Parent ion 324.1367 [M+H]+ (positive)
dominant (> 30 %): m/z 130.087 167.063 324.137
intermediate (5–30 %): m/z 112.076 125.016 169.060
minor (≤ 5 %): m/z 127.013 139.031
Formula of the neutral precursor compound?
C17H22ClNO3
Give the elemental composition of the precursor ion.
C17H23ClNO3+
Major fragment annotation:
167.063 C10H12Cl+, 130.087 C6H12NO2+, 125.016 C7H6Cl+, 112.076 C6H10NO+
Substructure-indicative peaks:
125.016 = chlorobenzyl
SMILES:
CC(C)C(C(=O)N1CCC(C(=O)O)CC1)c1cccc(Cl)c1
Instrument:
Bruker timsTOF Pro 2
CE:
20 eV
Collision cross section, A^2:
175.3
